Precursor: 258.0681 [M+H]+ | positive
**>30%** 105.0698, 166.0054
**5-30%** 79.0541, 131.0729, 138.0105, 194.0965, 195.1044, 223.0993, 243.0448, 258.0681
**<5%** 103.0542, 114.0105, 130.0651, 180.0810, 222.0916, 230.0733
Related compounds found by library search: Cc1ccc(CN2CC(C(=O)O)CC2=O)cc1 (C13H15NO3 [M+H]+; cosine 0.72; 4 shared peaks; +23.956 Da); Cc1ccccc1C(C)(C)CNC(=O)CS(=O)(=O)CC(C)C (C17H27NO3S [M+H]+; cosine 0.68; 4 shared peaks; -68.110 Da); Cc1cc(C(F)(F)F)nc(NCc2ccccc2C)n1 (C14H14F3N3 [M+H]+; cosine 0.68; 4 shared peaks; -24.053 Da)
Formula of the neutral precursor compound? C15H12ClNO
Identify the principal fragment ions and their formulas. 243.0448 C14H10ClNO+, 223.0993 C15H13NO+, 195.1044 C14H13N+, 194.0965 C14H12N+, 166.0054 C8H5ClNO+, 138.0105 C7H5ClN+, 131.0729 C9H9N+, 79.0541 C6H7+
double_bond_equivalents: 10
Assigned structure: Cc1ccc(C2=Nc3ccc(Cl)cc3OC2)cc1
Instrument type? Orbitrap ID-X
Which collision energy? NCE 45%
